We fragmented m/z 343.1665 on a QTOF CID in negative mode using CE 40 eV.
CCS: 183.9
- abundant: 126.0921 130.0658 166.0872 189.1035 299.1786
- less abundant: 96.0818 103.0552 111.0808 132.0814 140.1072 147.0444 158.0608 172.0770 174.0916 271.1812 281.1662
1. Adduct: [M-H]-
2. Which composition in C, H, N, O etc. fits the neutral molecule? C19H24N2O4
3. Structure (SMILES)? O=C(O)c1cccc2c1CN(C(=O)CN1CCCCCCC1=O)CC2
